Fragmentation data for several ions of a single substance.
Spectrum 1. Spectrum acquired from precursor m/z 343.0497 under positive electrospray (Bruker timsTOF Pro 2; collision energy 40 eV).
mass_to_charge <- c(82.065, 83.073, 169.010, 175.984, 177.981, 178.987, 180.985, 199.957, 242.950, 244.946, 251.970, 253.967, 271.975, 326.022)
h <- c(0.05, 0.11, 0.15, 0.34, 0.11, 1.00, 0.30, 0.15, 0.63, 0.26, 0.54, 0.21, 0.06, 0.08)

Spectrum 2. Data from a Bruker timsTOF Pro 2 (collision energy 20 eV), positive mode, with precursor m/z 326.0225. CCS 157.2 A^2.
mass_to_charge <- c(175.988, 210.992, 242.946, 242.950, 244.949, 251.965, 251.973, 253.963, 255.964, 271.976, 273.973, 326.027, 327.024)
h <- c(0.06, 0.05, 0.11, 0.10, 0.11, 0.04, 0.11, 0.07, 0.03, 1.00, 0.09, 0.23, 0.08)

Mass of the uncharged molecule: 342.0424 from 343.0497 as [M+H]+; 342.0418 from 326.0225 as [M+H-NH3]+.
formula: C12H14ClF3N2O2S
fragments: from the [M+H]+ precursor, 251.970 C8H5ClF2NO2S+, 242.950 C7H3ClF3O2S+, 199.957 C7H3ClNO2S+, 178.987 C7H3ClF3+, 83.073 C5H9N+
smiles: NC1CCN(S(=O)(=O)c2ccc(Cl)cc2C(F)(F)F)CC1
